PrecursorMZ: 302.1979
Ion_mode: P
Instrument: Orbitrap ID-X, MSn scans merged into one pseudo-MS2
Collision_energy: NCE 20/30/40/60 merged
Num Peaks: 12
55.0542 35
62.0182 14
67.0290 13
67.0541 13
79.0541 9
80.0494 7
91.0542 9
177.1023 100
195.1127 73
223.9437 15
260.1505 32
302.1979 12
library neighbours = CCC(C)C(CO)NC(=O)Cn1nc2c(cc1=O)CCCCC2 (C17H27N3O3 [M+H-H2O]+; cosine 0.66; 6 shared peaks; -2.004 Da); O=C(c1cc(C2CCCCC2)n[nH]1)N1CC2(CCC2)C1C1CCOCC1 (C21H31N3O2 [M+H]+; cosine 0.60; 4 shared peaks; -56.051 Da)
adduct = [M+H]+
candidate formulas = C8H25ClFN9 (+0.3 ppm), C16H23N5O (+1.2 ppm), C13H24FN5O2 (-2.6 ppm), C15H28ClN3O (-4.9 ppm); 6 CHNOPSFCl formulas within 5 ppm
formula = C16H23N5O
fragments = 260.1505 C13H18N5O+, 177.1023 C10H13N2O+, 80.0494 C5H6N+, 67.0541 C5H7+, 67.0290 C3H3N2+, 55.0542 C4H7+
name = 3-cyclohexyl-N-[1-(propan-2-yl)-1H-pyrazol-4-yl]-1H-pyrazole-5-carboxamide
smiles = c1(C(=O)Nc2cnn(C(C)C)c2)cc(C2CCCCC2)[nH]n1
